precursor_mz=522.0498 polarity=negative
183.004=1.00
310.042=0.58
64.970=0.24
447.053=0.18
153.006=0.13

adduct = [M+HCOO]-
formula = C19H16ClN5O6S
rdbe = 14
smiles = O=[N+]([O-])c1ccc(S(=O)(=O)N2CCN(c3ccnc4cc(Cl)ccc34)CC2)c([N+](=O)[O-])c1
name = VR23
instrument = Orbitrap ID-X
collision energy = stepped or merged NCE 15/20/60
